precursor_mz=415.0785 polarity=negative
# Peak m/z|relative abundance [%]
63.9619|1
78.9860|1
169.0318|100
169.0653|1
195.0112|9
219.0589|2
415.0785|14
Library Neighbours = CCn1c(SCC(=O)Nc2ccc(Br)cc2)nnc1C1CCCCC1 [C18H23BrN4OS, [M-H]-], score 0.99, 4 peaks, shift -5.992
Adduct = [M-H]-
Formula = C20H20N2O4S2
Precursor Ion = C20H19N2O4S2-
Fragments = 195.0112 C9H7O3S-; 169.0318 C8H9O2S-
Smiles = COc1ccc(-c2nc(NC(=O)CS(=O)(=O)c3ccc(C)cc3)sc2C)cc1
Instrument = Orbitrap ID-X
Collision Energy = NCE 20
